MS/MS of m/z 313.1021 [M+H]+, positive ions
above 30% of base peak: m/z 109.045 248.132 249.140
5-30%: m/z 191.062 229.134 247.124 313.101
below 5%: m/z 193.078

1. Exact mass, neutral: 312.0944
2. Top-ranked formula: C14H17FN2O3S
3. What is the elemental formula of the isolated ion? C14H18FN2O3S+
4. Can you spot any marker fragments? 109.045 = fluorobenzyl
5. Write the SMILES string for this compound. CC(C)(C)c1nnc(CS(=O)(=O)Cc2ccc(F)cc2)o1
6. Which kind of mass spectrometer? Bruker timsTOF Pro 2
7. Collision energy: 20 eV
8. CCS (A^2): 166.3
